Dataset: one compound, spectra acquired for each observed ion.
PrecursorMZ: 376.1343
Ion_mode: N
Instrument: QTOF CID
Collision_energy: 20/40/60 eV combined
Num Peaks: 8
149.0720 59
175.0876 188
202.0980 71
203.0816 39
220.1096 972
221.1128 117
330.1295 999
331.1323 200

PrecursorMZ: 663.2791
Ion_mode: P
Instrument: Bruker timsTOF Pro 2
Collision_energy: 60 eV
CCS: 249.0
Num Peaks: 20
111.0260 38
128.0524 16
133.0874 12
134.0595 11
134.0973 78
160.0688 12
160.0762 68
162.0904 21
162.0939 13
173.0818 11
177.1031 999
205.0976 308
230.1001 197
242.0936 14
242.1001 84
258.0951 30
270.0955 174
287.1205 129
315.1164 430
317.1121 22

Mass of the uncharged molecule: 331.1361 from 376.1343 as [M+HCOO]-, 331.1359 from 663.2791 as [2M+H]+.
Identify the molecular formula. C17H21N3O2S
Top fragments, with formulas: from the [2M+H]+ precursor, 315.1164 C17H19N2O2S+; 270.0955 C16H16NOS+; 205.0976 C11H13N2O2+; 177.1031 C10H13N2O+; 134.0973 C9H12N+
Structure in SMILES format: O=C(NCCc1cccs1)C(C)Nc1ccc(C)c(C(N)=O)c1
